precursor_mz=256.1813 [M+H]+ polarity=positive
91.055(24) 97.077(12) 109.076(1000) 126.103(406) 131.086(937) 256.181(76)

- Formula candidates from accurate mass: C16H21N3 (+1.9 ppm), C13H22FN3O (-2.6 ppm), C6H19F2N9 (+3.4 ppm), C15H26ClN (-5.3 ppm), C10H23F2N3O2 (-7.1 ppm)
- Top-ranked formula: C16H21N3
- What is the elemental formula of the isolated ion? C16H22N3+
- Give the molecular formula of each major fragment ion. 131.086 C10H11+, 126.103 C6H12N3+, 109.076 C6H9N2+
- Unsaturation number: 8
- What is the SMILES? Cc1n[nH]c(C)c1CNC1CCCc2ccccc21
- Which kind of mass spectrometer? Bruker timsTOF Pro 2
- CE: 20 eV
- Collision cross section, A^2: 217.0
